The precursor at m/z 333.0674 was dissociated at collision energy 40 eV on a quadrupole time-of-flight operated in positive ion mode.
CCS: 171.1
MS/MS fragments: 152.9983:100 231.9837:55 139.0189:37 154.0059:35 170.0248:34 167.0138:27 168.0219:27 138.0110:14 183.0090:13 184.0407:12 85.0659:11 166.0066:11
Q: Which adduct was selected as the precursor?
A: [M+H]+
Q: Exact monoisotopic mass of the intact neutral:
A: 332.0598
Q: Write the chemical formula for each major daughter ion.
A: 231.9837 C8H7ClNO3S+, 168.0219 C8H7ClNO+, 154.0059 C7H5ClNO+
Q: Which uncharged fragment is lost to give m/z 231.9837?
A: C5H11NO
Q: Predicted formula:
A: C13H17ClN2O4S
Q: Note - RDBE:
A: 6
Q: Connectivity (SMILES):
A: CS(=O)(=O)Nc1ccc(Cl)cc1C(=O)NCC1CCCO1
